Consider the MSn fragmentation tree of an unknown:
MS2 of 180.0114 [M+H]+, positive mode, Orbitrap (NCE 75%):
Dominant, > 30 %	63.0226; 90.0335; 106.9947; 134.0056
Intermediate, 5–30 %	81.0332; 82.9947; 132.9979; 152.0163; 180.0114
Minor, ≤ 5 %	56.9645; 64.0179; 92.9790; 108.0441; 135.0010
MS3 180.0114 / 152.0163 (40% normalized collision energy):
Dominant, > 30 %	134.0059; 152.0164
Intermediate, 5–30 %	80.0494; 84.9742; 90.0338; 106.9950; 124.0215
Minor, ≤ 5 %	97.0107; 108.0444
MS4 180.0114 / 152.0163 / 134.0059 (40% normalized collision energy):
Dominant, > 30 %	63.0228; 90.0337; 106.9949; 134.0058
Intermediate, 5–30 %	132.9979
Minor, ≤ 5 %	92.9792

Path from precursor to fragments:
C8H6NO2S+, minus CO gives C7H6NOS+, minus H2O gives C7H4NS+
1. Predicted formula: C8H5NO2S
2. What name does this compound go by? thieno[3,2-b]pyridine-3-carboxylic acid
3. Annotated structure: O=C(O)c1csc2cccnc12
